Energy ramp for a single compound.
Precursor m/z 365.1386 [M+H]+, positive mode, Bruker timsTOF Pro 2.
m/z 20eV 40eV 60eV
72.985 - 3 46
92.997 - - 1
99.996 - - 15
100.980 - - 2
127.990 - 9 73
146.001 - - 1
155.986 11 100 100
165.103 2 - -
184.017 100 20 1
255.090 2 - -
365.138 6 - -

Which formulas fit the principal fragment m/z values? 155.986 C6H3ClNO2+, 127.990 C5H3ClNO+, 99.996 C4H3ClN+. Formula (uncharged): C17H21ClN4O3. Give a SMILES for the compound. CCOc1ncc(C(=O)NC(c2nc(C3CC3)no2)C(C)C)cc1Cl. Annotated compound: 5-chloro-N-[1-(3-cyclopropyl-1,2,4-oxadiazol-5-yl)-2-methylpropyl]-6-ethoxypyridine-3-carboxamide.
